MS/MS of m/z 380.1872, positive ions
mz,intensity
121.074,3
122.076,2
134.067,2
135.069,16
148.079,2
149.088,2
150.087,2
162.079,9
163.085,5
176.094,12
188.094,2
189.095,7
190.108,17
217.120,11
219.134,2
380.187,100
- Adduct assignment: [M+H]+
- Assigned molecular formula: C16H25N7O2S
- Precursor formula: C16H26N7O2S+
- Identify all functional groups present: sulfonamide; piperidine; piperazine
- Annotated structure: Cc1nnc2ccc(N3CCN(S(=O)(=O)N4CCCC(C)C4)CC3)nn12
- Instrument: Bruker timsTOF Pro 2
- Which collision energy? stepped 20/40/60 eV
- Collision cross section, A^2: 188.2
